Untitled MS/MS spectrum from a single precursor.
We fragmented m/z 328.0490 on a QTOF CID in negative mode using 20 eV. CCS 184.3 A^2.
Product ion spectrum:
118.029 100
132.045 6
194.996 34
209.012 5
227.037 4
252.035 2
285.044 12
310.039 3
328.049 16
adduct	[M-H]-
formula	C16H12ClN3O3
smiles	N#Cc1ccccc1OCC(=O)Nc1cccc(Cl)c1C(N)=O
